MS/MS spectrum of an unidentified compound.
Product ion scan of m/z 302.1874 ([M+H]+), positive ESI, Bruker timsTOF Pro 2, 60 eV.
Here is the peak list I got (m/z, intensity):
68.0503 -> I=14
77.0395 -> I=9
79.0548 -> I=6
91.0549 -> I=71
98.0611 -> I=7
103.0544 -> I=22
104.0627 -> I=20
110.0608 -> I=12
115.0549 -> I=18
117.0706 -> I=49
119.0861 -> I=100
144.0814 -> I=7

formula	C17H23N3O2
smiles	c1c(C)cccc1CCNC(=O)N(C)Cc1c(C)noc1C
